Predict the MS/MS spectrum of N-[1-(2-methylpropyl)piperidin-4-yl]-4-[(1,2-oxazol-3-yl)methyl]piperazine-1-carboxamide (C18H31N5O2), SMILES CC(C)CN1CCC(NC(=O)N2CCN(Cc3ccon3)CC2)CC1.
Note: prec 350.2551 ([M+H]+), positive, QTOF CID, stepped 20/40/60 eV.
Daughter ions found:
mz,Abund,label
84.081,11,C5H10N+
99.093,6,C5H11N2+
127.087,8,C6H11N2O+
140.144,11,C9H18N+
168.114,9,C8H14N3O+
183.150,100,C10H19N2O+
350.256,16,C18H32N5O2+
Ion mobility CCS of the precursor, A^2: 187.1
